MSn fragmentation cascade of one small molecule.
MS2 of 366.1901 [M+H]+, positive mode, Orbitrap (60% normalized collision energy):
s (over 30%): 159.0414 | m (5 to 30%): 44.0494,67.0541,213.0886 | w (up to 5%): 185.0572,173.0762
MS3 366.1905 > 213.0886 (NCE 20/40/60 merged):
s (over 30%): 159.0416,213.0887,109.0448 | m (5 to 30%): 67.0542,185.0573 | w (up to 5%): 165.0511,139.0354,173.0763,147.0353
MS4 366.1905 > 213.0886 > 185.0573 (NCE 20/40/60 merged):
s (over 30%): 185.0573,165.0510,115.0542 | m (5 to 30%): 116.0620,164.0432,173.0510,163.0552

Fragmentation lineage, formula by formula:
C18H23F3N5+ -(C6H11N5)-> C12H12F3+ -(C2H4)-> C10H8F3+
{"formula": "C18H22F3N5", "smiles": "CC(NC1CCCC1c1cccc(C(F)(F)F)c1)c1nnnn1C1CC1", "name": "N-[1-(1-cyclopropyl-1H-1,2,3,4-tetrazol-5-yl)ethyl]-2-[3-(trifluoromethyl)phenyl]cyclopentan-1-amine"}
